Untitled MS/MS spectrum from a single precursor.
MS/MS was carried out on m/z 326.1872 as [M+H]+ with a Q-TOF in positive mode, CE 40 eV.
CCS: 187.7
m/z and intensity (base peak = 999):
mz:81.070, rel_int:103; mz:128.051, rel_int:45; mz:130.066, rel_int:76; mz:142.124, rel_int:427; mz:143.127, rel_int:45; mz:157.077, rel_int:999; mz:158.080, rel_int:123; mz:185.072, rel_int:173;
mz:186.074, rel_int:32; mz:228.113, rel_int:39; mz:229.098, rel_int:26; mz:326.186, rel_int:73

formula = C19H23N3O2
smiles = O=C(Cc1cnn(-c2ccccc2)c1)N1CCOC2CCCCC21
